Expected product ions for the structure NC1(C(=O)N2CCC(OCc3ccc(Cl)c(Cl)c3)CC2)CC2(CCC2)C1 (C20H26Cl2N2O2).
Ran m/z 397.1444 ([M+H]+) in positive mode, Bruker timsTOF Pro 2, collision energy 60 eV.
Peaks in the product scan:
intense, above 30% of base peak: 77.0394 [C6H5+]; 91.0548 [C7H7+]; 93.0703 [C7H9+]; 158.9768 [C7H5Cl2+]
moderate, 5-30%: 82.0662 [C5H8N+]; 84.0819 [C5H10N+]; 110.0969 [C7H12N+]; 123.0000 [C7H4Cl+]
faint, below 5%: 80.0502 [C5H6N+]; 94.0653 [C6H8N+]; 95.0731 [C6H9N+]
Collision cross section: 188.6
